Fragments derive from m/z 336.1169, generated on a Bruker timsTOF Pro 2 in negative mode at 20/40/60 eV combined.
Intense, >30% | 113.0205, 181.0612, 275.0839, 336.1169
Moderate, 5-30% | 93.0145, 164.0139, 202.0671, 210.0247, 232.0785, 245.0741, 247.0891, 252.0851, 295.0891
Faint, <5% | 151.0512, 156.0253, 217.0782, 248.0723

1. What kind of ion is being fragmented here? [M-H]-
2. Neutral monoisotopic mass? 337.1238
3. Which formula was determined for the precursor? C16H16F2N3O3-
4. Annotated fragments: 275.0839 C14H12FN2O3-; 202.0671 C12H9FNO-; 181.0612 C8H9N2O3-; 113.0205 C6H3F2-; 93.0145 C6H2F-
5. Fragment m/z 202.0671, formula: C12H9FNO-
6. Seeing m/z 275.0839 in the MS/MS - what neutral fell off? C2H4FN
7. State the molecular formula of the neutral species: C16H17F2N3O3
8. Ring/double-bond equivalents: 9
9. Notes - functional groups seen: amide; benzene ring; aryl fluoride
10. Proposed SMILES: Cc1noc(C(NC(=O)c2cc(F)ccc2F)C2CCOCC2)n1
